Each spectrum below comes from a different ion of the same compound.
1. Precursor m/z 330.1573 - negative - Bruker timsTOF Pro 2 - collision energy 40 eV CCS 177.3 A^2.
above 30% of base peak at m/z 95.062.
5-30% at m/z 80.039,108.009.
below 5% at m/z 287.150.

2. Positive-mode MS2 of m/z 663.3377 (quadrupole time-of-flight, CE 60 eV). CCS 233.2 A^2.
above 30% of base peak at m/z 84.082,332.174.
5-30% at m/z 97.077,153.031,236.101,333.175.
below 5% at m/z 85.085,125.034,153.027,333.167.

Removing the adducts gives 331.1646 from 330.1573 as [M-H]-; 331.1652 from 663.3377 as [2M+H]+.
Elemental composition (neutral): C16H21N5O3
Top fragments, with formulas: from the [2M+H]+ precursor, 153.031 C6H5N2O3+, 97.077 C5H9N2+, 84.082 C5H10N+
Candidate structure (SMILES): CCc1nccn1C1CCCN(C(=O)Cn2ccc(=O)[nH]c2=O)C1
